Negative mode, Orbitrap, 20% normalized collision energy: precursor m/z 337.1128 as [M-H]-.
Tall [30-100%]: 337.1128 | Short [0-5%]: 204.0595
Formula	C18H18N4OS
Smiles	Cc1ccccc1C(=O)NNc1ncnc2sc3c(c12)CCCC3
